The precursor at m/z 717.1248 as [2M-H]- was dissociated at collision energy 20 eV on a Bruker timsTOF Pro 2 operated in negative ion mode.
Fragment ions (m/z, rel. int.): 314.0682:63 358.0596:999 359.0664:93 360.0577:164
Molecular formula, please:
C17H14ClN3O4
